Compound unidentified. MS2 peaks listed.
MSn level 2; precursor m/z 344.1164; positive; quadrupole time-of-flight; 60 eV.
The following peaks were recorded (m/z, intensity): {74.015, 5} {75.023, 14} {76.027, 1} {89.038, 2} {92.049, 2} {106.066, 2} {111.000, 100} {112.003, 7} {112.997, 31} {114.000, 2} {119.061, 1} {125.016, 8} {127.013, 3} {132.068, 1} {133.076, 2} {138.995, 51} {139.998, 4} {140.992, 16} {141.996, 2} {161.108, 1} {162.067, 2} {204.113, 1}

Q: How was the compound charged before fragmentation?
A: [M+H]+
Q: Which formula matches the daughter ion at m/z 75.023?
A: C6H3+
Q: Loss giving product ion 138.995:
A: C11H15N3O
Q: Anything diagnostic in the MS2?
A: 125.016 = chlorobenzyl
Q: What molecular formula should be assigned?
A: C18H18ClN3O2
Q: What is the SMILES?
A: c1cc(N2CCCC2)c(NC(=O)c2ccc(Cl)cc2)cc1C(N)=O
